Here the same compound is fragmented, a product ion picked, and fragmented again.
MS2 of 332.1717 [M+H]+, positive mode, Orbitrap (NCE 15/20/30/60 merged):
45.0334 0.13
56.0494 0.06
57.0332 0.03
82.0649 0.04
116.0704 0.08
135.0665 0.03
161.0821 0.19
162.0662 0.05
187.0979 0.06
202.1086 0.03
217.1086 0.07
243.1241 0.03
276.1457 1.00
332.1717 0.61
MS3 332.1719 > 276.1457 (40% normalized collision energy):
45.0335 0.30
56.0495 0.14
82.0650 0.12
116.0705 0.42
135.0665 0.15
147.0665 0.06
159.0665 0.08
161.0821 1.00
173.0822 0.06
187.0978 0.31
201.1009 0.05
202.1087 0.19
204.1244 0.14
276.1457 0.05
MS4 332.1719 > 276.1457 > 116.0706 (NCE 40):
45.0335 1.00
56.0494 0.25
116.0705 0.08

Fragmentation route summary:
C16H22N5O3+ -(C3H4O)-> C13H18N5O2+ -(C8H8N4)-> C5H10NO2+
Q: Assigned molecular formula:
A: C16H21N5O3
Q: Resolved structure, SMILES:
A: CCc1nc(-c2ccc(N3CCN(C(=O)COC)CC3)nc2)no1
